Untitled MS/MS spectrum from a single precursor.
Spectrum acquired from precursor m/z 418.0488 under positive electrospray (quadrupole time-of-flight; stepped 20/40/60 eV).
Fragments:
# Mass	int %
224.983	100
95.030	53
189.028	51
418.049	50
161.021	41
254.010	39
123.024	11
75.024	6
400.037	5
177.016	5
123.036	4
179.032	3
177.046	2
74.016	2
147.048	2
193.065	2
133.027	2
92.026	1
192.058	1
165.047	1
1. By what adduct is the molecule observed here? [M+H]+
2. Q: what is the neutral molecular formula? C16H11F4N3O4S
3. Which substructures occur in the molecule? sulfonamide, benzene ring, trifluoromethyl, aryl fluoride
4. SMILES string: O=S(=O)(NCc1noc(-c2cccc(F)c2)n1)c1ccc(OC(F)(F)F)cc1
5. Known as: N-{[5-(3-fluorophenyl)-1,2,4-oxadiazol-3-yl]methyl}-4-(trifluoromethoxy)benzene-1-sulfonamide
